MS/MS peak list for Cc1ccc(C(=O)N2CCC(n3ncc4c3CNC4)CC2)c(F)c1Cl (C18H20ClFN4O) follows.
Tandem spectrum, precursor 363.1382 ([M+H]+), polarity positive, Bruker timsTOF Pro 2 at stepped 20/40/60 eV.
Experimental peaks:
mass/charge = 107.0293 143.0062 171.0011 176.1188 252.0594 254.0751 334.1124 363.1386
Abund = 2 15 100 7 10 9 3 47
annotation = [C7H4F+] [C7H5ClF+] [C8H5ClFO+] [C10H14N3+] [C13H12ClFNO+] [C13H14ClFNO+] [C17H18ClFN3O+] [C18H21ClFN4O+]
Collision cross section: 177.2
